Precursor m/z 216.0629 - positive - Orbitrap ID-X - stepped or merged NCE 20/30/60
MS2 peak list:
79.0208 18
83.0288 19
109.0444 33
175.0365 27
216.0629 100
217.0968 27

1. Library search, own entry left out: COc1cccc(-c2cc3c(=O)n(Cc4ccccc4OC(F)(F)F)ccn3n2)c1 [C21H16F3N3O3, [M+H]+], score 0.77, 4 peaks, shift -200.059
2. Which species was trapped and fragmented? [M+Na]+
3. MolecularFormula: C10H11NO3
4. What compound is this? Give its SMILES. CC(=O)Nc1ccccc1CC(=O)O
5. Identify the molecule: 2-(2-acetamidophenyl)acetic acid
